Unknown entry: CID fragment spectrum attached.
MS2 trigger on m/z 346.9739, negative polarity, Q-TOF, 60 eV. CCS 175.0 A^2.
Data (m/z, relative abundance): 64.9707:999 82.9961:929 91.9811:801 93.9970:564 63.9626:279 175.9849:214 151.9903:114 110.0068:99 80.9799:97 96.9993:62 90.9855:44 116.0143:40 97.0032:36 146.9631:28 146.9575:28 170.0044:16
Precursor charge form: [M-H]-. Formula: C12H10ClFN2O3S2. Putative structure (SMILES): Fc1cc(Cl)ccc1NC(=O)c1cc(S(=O)(=O)NC)cs1. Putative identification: N-(4-chloro-2-fluorophenyl)-4-(methylsulfamoyl)thiophene-2-carboxamide.
